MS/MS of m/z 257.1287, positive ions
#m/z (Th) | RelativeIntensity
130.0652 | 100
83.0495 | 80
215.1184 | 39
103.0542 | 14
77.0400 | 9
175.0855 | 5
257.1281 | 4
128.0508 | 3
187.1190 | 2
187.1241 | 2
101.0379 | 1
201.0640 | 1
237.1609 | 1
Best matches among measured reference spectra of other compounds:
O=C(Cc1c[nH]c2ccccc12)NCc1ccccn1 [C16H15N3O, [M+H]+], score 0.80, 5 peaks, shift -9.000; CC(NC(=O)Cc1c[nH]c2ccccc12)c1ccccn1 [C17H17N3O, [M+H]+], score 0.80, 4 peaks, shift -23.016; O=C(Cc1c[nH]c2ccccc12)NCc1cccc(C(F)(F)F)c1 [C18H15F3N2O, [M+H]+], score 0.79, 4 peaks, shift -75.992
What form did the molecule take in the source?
[M+H-H2O]+
Neutral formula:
C15H18N2O3
Formula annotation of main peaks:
215.1184 C13H15N2O+, 175.0855 C10H11N2O+, 130.0652 C9H8N+, 83.0495 C5H7O+, 77.0400 C6H5+
Which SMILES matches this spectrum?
CC(C)(CC(=O)O)NC(=O)Cn1ccc2ccccc21
Which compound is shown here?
3-[2-(1H-indol-1-yl)acetamido]-3-methylbutanoic acid
Instrument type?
Bruker timsTOF Pro 2
Which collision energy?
20/40/60 eV combined
Collision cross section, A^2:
154.3
